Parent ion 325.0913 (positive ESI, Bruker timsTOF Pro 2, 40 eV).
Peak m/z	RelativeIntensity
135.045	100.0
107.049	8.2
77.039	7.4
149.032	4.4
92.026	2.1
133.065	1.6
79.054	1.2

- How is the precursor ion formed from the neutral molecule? [M+H]+
- Monoisotopic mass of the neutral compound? 324.0834
- Peaks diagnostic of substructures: 77.039 = phenyl
- Molecular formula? C14H11F3N4O2
- Calculate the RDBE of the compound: 10
- What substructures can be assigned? methoxy, benzene ring, pyrazole, trifluoromethyl
- Best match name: 2-(4-methoxyphenyl)-5-{[3-(trifluoromethyl)-1H-pyrazol-1-yl]methyl}-1,3,4-oxadiazole
- Best-matching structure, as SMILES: COc1ccc(-c2nnc(Cn3ccc(C(F)(F)F)n3)o2)cc1
